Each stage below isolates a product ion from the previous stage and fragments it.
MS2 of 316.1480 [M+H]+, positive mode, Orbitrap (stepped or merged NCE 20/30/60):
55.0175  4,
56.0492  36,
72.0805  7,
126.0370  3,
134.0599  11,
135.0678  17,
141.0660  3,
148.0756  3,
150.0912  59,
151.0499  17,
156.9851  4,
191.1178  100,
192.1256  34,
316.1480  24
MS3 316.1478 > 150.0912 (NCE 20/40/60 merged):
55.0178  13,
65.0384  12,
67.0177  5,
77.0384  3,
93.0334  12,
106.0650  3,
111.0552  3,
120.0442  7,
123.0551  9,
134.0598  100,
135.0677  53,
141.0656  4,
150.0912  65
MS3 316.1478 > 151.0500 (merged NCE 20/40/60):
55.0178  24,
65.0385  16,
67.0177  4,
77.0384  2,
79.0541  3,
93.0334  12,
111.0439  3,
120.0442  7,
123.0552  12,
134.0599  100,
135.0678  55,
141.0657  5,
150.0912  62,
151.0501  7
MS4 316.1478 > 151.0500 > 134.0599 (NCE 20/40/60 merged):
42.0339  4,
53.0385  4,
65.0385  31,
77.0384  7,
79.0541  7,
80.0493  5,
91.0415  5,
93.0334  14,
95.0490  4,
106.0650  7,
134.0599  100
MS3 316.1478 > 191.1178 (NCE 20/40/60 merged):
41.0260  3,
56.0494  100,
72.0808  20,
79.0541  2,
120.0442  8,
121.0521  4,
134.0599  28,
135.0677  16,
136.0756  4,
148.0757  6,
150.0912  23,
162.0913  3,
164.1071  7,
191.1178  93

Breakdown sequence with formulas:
C17H22N3OS+ -(C8H10N2S)-> C9H12NO+
C17H22N3OS+ -(C6H7NS)-> C11H15N2O+
FORMULA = C17H21N3OS
SMILES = COc1ccccc1N1CCN(N=C(C)c2cccs2)CC1
